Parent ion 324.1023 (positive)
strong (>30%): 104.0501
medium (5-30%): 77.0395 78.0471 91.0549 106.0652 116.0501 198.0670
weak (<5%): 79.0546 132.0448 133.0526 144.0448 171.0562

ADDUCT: [M+H]+
FORMULA: C14H17N3O4S
FRAGMENTS: 116.0501 C8H6N+, 106.0652 C7H8N+, 104.0501 C7H6N+, 78.0471 C6H6+, 77.0395 C6H5+
SMILES: CCn1cc(S(=O)(=O)N(C)c2ccccc2C(=O)O)nc1C
NAME: 2-(N-methyl-1-ethyl-2-methyl-1H-imidazole-4-sulfonamido)benzoic acid
INSTRUMENT: Bruker timsTOF Pro 2
COLLISION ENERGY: 60 eV
CCS: 170.1
